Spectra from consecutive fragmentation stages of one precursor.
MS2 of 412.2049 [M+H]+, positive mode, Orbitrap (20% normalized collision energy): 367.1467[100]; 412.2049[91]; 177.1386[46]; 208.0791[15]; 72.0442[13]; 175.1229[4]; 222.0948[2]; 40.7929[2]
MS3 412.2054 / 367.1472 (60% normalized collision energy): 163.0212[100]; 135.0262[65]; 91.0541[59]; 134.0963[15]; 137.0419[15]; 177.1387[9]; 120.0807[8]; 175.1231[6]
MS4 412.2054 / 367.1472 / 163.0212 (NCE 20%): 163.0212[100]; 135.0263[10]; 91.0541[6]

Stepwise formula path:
C23H30N3O2S+, minus C2H7N gives C21H23N2O2S+, minus C12H16N2O gives C9H7OS+
Q: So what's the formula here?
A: C23H29N3O2S
Q: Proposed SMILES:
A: c1c(C)cccc1N1CCN(C(=O)C2CCc3sc(C(=O)N(C)C)cc3C2)CC1
Q: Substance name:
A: N,N-DIMETHYL-5-[4-(3-METHYLPHENYL)PIPERAZINE-1-CARBONYL]-4,5,6,7-TETRAHYDRO-1-BENZOTHIOPHENE-2-CARBOXAMIDE
